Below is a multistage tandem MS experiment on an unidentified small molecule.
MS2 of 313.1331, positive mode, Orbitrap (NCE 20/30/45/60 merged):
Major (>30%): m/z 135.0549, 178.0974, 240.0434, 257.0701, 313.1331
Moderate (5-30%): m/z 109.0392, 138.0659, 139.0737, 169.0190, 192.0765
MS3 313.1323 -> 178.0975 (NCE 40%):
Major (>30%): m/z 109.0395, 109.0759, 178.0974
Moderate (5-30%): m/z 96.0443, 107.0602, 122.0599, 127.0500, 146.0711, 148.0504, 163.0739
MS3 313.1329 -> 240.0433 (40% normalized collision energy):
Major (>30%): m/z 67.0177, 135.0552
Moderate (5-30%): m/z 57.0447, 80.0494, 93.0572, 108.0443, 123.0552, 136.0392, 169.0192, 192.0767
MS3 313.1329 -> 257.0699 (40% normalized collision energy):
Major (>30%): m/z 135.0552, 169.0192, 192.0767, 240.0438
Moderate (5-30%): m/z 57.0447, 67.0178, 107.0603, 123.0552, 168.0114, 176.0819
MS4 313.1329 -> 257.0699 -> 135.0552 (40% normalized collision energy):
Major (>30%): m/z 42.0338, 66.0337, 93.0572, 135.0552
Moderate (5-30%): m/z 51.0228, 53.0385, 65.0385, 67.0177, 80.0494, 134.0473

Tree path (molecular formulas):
C13H21N4O3S+ -(C4H9NO2S)-> C9H12N3O+
C13H21N4O3S+ -(C4H11N)-> C9H10N3O3S+
C13H21N4O3S+ -(C4H8)-> C9H13N4O3S+
1. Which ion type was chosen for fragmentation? [M+H]+
2. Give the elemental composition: C13H20N4O3S
3. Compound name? N-(BUTAN-2-YL)-2,5-DIMETHYL-4-(5-METHYL-1,3,4-OXADIAZOL-2-YL)-1H-PYRROLE-3-SULFONAMIDE
4. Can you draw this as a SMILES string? CCC(C)NS(=O)(=O)c1c(C)[nH]c(C)c1-c1nnc(C)o1
